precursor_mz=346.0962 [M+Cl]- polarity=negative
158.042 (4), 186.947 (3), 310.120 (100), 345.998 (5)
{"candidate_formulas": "C17H17N3O3 (-0.6 ppm), C12H18ClN7O (+2.1 ppm), C12H20F3N3OS (-3.6 ppm); 18 CHNOPSFCl formulas within 5 ppm", "formula": "C17H17N3O3", "groups": "amide; imide; benzene ring; pyridine", "smiles": "Cc1ccc2nc(C)cc(C(=O)NC3CCC(=O)NC3=O)c2c1", "instrument": "Orbitrap ID-X", "collision_energy": "NCE 20%"}
